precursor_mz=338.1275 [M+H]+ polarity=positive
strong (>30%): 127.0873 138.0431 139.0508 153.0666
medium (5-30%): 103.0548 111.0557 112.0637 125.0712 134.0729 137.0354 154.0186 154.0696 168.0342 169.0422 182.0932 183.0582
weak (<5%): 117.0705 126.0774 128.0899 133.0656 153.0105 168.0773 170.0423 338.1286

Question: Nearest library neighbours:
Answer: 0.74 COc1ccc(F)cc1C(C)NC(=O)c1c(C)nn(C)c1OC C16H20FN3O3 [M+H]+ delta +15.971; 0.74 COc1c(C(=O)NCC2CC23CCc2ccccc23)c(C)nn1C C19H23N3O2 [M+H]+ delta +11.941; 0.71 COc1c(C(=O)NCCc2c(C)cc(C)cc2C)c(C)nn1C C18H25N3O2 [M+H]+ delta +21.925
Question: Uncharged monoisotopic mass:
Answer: 337.1193
Question: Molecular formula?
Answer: C16H20ClN3O3
Question: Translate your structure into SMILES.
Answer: COc1ccc(Cl)cc1CCNC(=O)c1c(C)nn(C)c1OC
Question: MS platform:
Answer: Bruker timsTOF Pro 2
Question: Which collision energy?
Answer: 40 eV
Question: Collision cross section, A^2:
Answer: 178.2
